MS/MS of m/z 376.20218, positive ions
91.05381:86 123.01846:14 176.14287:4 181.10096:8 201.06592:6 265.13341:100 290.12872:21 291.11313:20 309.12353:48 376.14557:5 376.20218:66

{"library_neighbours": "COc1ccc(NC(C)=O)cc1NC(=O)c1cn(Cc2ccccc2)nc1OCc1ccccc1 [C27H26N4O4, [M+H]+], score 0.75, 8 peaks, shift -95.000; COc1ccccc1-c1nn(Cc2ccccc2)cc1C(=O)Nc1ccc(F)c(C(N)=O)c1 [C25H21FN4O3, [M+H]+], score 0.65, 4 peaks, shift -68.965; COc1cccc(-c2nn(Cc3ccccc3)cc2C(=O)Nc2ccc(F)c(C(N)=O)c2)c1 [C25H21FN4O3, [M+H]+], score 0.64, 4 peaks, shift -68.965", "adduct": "[M+H]+", "neutral_mass": "375.1947", "candidate_formulas": "C23H25N3O2 (+0.6 ppm), C12H30FN5O5S (-0.7 ppm), C17H31Cl2N5 (-2.0 ppm), C13H31FN3O6P (+3.9 ppm); 30 CHNOPSFCl formulas within 5 ppm", "formula": "C23H25N3O2", "diagnostic_ions": "91.05381 = benzyl/tropylium", "smiles": "O=C(NC1CCCC1)c1cn(Cc2ccccc2)nc1OCc1ccccc1", "instrument": "Orbitrap ID-X", "collision_energy": "NCE 20"}
